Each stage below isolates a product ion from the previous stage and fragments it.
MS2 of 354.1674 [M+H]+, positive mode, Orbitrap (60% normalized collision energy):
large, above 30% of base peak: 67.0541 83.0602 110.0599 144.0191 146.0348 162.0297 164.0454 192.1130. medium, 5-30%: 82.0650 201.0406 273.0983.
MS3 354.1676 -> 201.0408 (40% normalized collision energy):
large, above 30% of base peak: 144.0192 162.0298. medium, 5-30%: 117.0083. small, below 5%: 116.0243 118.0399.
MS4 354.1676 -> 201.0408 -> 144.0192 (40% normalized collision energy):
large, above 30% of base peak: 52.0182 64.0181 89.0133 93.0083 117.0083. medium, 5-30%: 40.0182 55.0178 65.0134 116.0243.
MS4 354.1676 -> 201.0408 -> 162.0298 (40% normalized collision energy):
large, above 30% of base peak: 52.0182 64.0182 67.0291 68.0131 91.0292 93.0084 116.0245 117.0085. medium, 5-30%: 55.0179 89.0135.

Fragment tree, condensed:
C17H20N7O2+ -(C8H15N3)-> C9H5N4O2+ -(C2H3NO)-> C7H2N3O+
C17H20N7O2+ -(C8H15N3)-> C9H5N4O2+ -(C2HN)-> C7H4N3O2+
1. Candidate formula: C17H19N7O2
2. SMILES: Cc1cnn(C2CCCN(C(=O)c3ccnc4c(C(N)=O)cnn34)C2)c1
